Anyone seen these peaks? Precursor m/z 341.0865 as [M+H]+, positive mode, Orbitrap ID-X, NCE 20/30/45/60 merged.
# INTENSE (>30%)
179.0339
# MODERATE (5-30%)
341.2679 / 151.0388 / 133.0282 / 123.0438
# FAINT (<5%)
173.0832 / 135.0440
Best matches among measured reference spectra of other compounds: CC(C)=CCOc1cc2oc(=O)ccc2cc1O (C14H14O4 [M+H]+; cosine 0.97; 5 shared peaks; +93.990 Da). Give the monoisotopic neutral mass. 340.0794. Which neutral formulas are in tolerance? C15H16O9 (-0.6 ppm), C9H17FN6O3S2 (+1.4 ppm), C10H17ClN4O7 (+1.9 ppm), C14H14F2N4O2S (-3.9 ppm), C12H22ClN2O3PS (+4.4 ppm); 51 CHNOPSFCl formulas within 5 ppm. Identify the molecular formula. C15H16O9. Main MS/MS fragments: 179.0339 C9H7O4+, 151.0388 C8H7O3+, 133.0282 C8H5O2+. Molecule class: Coumarins and derivatives. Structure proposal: O=c1ccc2cc(O)c(OC3OC(CO)C(O)C(O)C3O)cc2o1. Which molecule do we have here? Cichoriin. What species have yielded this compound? Taraxacum officinale, Cichorium intybus, Fraxinus ornus and others.
